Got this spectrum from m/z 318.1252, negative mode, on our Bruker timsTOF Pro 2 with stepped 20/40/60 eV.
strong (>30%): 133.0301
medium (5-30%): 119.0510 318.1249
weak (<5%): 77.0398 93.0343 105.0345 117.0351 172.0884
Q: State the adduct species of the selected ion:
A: [M-H]-
Q: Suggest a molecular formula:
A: C19H17N3O2
Q: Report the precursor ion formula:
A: C19H16N3O2-
Q: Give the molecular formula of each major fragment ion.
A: 172.0884 C10H10N3-, 133.0301 C8H5O2-, 119.0510 C8H7O-
Q: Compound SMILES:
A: Cc1cnn(-c2ccccc2)c1NC(=O)C1COc2ccccc21
Q: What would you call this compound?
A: N-(4-methyl-1-phenyl-1H-pyrazol-5-yl)-2,3-dihydro-1-benzofuran-3-carboxamide
